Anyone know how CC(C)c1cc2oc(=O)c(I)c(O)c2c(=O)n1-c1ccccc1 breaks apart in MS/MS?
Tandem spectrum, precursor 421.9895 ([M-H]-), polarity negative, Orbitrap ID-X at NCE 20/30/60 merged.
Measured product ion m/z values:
m/e = 126.9039 190.8985 377.9970 421.9875 63.9947
Intensity = 100 21 8 7 2
assignment = [I-] - [C16H13INO2-] [C17H13INO4-] -
